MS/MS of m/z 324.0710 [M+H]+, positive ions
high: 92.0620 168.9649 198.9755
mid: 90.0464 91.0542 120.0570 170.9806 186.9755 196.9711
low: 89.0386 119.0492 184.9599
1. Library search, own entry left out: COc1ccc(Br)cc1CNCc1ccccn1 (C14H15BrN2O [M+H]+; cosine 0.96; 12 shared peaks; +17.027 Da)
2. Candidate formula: C14H18BrN3O
3. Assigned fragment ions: 198.9755 C8H8BrO+; 168.9649 C7H6Br+; 92.0620 C7H8+
4. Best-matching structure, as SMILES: COc1ccc(Br)cc1CNCCCn1ccnc1
5. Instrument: Orbitrap ID-X
6. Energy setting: NCE 60
